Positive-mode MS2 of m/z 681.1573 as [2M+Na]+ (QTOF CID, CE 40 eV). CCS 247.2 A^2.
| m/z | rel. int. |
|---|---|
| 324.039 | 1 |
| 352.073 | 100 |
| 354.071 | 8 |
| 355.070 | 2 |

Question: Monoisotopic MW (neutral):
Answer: 329.0834
Question: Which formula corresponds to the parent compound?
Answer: C16H15N3O3S
Question: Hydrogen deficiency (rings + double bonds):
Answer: 11
